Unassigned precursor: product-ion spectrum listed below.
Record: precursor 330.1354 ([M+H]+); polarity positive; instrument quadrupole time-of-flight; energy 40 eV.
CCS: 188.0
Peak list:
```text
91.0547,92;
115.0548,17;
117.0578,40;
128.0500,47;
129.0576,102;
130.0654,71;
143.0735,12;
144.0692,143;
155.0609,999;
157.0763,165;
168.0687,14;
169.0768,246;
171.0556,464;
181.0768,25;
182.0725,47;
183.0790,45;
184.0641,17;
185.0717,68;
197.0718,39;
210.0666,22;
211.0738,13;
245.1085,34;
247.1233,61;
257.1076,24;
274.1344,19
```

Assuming [M+H]+, subtracting the adduct gives 330.1354 - 1.0073 = 329.1281 Da for the neutral.
Candidate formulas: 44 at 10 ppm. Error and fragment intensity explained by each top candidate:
C19H15N5O +1.4 ppm, 100%
C16H16FN5O2 -2.1 ppm, 99%
C17H20N3O2P -3.6 ppm, 98%
Given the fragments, C19H15N5O is the most plausible formula (+1.4 ppm; RDBE 15).
Peak-by-peak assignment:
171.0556 C10H7N2O+, loss of C9H9N3
155.0609 C10H7N2+, loss of C9H9N3O
144.0692 C9H8N2+, loss of C10H8N3O
130.0654 C9H8N+, loss of C10H8N4O
129.0576 C9H7N+, loss of C10H9N4O
128.0500 C9H6N+, loss of C10H10N4O
91.0547 C7H7+, loss of C12H9N5O; benzyl/tropylium
Fragment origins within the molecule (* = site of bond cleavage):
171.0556 *C(=O)Nc1cccc2cnccc12
144.0692 *Nc1cccc2cnccc12
130.0654 *c1cccc2cnccc12
129.0576 *c1cccc2cnccc12
The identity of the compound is O=C(Nc1cccc2cnccc12)c1cn(Cc2ccccc2)nn1, formula C19H15N5O.
